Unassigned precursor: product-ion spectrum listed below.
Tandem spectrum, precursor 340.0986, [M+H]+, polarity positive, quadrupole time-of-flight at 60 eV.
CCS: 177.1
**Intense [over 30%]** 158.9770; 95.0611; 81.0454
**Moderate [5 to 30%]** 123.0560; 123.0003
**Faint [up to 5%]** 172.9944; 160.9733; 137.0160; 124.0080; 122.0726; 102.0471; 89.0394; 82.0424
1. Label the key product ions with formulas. 158.9770 C7H5Cl2+; 124.0080 C7H5Cl+; 123.0560 C6H7N2O+; 123.0003 C7H4Cl+; 95.0611 C5H7N2+; 81.0454 C4H5N2+
2. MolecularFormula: C16H19Cl2N3O
3. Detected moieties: amide, benzene ring, imidazole, aryl chloride
4. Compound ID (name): N-[1-(2,4-dichlorophenyl)-2-methylpropan-2-yl]-3-(1H-imidazol-4-yl)propanamide
5. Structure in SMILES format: c1(Cl)cc(Cl)ccc1CC(C)(C)NC(=O)CCc1c[nH]cn1
